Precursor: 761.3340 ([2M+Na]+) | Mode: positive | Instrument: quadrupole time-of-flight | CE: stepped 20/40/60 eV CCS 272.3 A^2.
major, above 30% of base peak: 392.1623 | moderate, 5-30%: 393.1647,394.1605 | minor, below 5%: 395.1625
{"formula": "C17H27N3O4S"}
